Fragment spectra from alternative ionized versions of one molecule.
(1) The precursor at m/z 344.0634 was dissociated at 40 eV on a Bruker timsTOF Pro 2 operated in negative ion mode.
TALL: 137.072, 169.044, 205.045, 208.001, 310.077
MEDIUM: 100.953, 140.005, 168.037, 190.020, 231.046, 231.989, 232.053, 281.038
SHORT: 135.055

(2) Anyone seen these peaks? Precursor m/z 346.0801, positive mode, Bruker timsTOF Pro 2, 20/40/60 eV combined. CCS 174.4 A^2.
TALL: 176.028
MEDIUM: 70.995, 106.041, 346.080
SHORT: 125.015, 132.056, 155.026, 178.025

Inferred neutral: 345.0707 from 344.0634 as [M-H]-; 345.0728 from 346.0801 as [M+H]+
Q: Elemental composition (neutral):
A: C15H15N5OS2
Q: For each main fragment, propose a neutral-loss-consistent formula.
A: from the [M+H]+ precursor, 176.028 C8H6N3S+
Q: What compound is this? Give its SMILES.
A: CCCc1cc(O)nc(SCc2csc(-c3ncccn3)n2)n1
